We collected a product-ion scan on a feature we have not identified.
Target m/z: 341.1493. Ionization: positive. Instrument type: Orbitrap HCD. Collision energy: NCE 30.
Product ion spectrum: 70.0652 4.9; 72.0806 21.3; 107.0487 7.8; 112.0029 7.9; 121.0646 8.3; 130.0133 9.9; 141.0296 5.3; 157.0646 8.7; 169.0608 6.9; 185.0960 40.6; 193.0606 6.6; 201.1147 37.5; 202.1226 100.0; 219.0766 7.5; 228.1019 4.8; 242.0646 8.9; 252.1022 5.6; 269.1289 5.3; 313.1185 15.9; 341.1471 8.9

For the [M+H]+ case the neutral comes to 341.1493 - 1.0073 = 340.1420 Da.
30 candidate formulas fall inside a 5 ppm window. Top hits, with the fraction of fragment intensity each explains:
C9H18F2N8O4 +0.3 ppm, 95%
C19H20N2O4 -0.8 ppm, 97%
C10H22FN6O4P -1.2 ppm, 95%
Tie-break: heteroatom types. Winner C19H20N2O4 (-0.8 ppm, RDBE 11); runner-up C9H18F2N8O4 needs more element kinds.
Major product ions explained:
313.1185 C17H17N2O4+, loss of ethylene (C2H4)
202.1226 C13H16NO+, loss of C6H5NO3
201.1147 C13H15NO+, loss of C6H6NO3
185.0960 C13H13O+, loss of C6H8N2O3
157.0646 C11H9O+, loss of C8H12N2O3
121.0646 C8H9O+, loss of C11H12N2O3
72.0806 C4H10N+, loss of C15H11NO4
Confirmed: CCOc1nc(C(=O)N2CCCC3(C=Cc4ccccc4O3)C2)co1 (C19H20N2O4).
